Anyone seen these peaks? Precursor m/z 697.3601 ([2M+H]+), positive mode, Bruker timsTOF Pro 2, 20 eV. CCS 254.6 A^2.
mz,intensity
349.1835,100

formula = C18H22F2N4O
fragments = 349.1835 C18H23F2N4O+
